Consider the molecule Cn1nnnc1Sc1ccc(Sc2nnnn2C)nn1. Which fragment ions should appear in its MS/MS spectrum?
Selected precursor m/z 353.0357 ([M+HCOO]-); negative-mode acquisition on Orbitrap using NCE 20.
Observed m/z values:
42.009	34
44.998	926
115.008	999
168.034	171
309.045	28
